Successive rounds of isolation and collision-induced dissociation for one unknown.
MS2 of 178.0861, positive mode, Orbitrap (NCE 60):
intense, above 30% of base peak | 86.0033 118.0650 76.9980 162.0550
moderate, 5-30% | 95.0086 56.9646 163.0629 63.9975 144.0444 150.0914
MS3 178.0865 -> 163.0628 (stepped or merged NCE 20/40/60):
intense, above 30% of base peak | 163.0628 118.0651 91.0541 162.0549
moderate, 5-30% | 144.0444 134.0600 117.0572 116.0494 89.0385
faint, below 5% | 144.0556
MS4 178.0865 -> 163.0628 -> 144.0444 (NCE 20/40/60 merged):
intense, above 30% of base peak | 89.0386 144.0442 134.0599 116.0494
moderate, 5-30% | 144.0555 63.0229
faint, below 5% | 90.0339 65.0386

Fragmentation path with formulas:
C10H12NO2+ -(CH3)-> C9H9NO2+ -(H3O)-> C9H6NO+
Precursor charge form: [M+H]+
Formula: C10H11NO2
Which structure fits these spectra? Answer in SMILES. CN1CCc2ccc(C(=O)O)cc21
